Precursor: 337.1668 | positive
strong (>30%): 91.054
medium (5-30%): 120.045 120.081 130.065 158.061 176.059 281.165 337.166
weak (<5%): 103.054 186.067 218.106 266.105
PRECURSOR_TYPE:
[M+H]+
Formula:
C19H20N4O2
Best-matching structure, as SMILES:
CCCOc1ccccc1NC(=O)c1cn(Cc2ccccc2)nn1
Instrument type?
Bruker timsTOF Pro 2
Collision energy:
stepped 20/40/60 eV
CCS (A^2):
183.7
